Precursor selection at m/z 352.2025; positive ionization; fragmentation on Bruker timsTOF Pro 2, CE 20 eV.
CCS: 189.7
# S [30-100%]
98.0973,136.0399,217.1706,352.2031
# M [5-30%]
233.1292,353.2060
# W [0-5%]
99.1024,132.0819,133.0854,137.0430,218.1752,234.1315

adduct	[M+H]+
formula	C21H25N3O2
smiles	Cc1cc(=O)[nH]cc1C(=O)N1CCC(CN2CCc3ccccc32)CC1
